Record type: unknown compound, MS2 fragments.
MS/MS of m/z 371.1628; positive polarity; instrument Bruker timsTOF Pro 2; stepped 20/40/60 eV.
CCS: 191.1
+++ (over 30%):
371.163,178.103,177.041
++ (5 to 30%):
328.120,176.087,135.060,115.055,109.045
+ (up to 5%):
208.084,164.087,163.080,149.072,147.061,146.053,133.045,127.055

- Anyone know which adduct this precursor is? [M+H]+
- Anyone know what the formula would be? C18H19FN6O2
- Structure, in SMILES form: CN1CCC(NC(=O)c2nn(C)c3c(=O)[nH]cnc23)C1c1ccc(F)cc1
